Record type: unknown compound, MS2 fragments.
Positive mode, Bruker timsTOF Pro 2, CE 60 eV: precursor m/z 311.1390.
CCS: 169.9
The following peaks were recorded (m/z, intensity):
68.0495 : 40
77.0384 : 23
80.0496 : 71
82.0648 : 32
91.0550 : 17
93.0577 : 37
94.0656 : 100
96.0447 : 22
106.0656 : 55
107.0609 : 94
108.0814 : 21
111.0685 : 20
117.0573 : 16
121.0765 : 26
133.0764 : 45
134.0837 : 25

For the [M+H]+ case the neutral comes to 311.1390 - 1.0073 = 310.1317 Da.
Accurate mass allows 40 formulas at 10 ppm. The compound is C13H19ClN6O (+2.7 ppm, 7 rings plus double bonds).
Assign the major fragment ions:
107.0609 C6H7N2+, loss of C7H13ClN4O
106.0656 C7H8N+, loss of C6H12ClN5O
94.0656 C6H8N+, loss of C7H12ClN5O
93.0577 C6H7N+, loss of C7H13ClN5O
82.0648 C5H8N+, loss of C8H12ClN5O
80.0496 C5H6N+, loss of C8H14ClN5O
68.0495 C4H6N+, loss of C9H14ClN5O
Final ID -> COC1CN(CCn2cc(Cl)cn2)CC1c1cn(C)nn1 | C13H19ClN6O
